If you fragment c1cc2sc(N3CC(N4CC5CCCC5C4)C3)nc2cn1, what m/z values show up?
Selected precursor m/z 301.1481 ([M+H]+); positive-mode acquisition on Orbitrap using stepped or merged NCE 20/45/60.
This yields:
>30%: 124.1117, 164.0274, 301.1480
5-30%: 81.0696, 95.0852, 136.1118, 137.0166, 150.1274, 190.0431, 192.0587
<5%: 58.0649, 135.0007, 138.1274, 178.0431
